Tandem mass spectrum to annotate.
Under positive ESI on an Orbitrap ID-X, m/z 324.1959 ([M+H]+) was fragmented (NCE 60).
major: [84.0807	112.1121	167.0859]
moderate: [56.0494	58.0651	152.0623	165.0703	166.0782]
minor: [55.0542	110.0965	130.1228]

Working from [M+H]+: M = 324.1959 - 1.0073 = 323.1886 Da.
11 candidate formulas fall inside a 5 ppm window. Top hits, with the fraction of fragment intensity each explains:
C12H27FN5O2P -0.1 ppm, 91%
C21H25NO2 +0.3 ppm, 100%
C11H23F2N7O2 +1.5 ppm, 91%
C13H29N3O4S +2.3 ppm, 45%
C18H26FNO3 -3.2 ppm, 45%
C21H25NO2 was retained as the molecular formula: +0.3 ppm, RDBE 10, best fragment agreement.
Taking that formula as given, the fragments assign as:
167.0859 C13H11+, loss of C8H15NO2
166.0782 C13H10+, loss of C8H16NO2
165.0703 C13H9+, loss of C8H17NO2
112.1121 C7H14N+, loss of C14H12O2
84.0807 C5H10N+, loss of C16H16O2; tetrahydropyridinium (piperidine type)
58.0651 C3H8N+, loss of C18H18O2
56.0494 C3H6N+, loss of C18H20O2
Possible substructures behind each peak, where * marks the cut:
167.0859 *C(c1ccccc1)c1ccccc1
166.0782 *C(c1ccccc1)c1ccccc1
165.0703 *C(c1ccccc1)c1ccccc1
112.1121 *C1CCCN(CC)C1
Top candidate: piperidolate, C21H25NO2, SMILES CCN1CCCC(OC(=O)C(c2ccccc2)c2ccccc2)C1
